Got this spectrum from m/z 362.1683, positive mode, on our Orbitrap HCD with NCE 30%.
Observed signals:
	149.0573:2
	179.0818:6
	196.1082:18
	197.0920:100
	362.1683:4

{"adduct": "[M+H]+", "candidate_formulas": "C16H22F3N3O3 (-0.8 ppm), C10H23F3N7O2P (+2.0 ppm), C9H22F3N9OS (-2.7 ppm), C18H26ClF2NO2 (-2.7 ppm), C12H24N7O4P (-4.7 ppm); 33 CHNOPSFCl formulas within 5 ppm", "formula": "C16H22F3N3O3", "fragments": "196.1082 C9H14N3O2+, 179.0818 C9H11N2O2+", "groups": "amide; alcohol; pyrazole; trifluoromethyl", "smiles": "CC1Cc2c(C(=O)NC3CCC(O)(C(F)(F)F)CC3)n[nH]c2C(C)O1"}
